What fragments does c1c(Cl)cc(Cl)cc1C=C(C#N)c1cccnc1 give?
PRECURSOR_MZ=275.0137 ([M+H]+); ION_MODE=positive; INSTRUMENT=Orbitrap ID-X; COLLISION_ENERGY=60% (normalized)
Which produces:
m/z (Th)	norm. int.
177.0576	0.349
178.0655	0.370
205.0766	0.682
213.0346	0.860
239.0379	1.000
248.0036	0.522
275.0149	0.563
